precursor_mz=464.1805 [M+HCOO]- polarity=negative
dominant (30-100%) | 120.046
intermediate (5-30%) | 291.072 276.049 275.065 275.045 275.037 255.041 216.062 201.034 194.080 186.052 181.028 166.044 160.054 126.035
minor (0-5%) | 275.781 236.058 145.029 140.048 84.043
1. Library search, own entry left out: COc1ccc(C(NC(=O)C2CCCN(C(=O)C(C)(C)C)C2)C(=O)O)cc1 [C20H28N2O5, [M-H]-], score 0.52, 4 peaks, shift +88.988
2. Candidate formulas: C22H24F3N3O2 (+0.6 ppm), C28H22FN3 (+6.0 ppm), C25H21N7 (-8.5 ppm); 123 CHNOPSFCl formulas within 10 ppm
3. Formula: C22H24F3N3O2
4. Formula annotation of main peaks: 181.028 C10H4F3-; 120.046 C7H6NO-
5. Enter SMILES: O=C(NCCC(=O)N1CCN(Cc2cccc(C(F)(F)F)c2)CC1)c1ccccc1
6. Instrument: Bruker timsTOF Pro 2
7. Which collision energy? 60 eV
8. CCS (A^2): 207.9
